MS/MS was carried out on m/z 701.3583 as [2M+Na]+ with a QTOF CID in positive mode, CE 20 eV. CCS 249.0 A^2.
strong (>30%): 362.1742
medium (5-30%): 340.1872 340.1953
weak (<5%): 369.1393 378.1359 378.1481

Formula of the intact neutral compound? C21H25NO3.
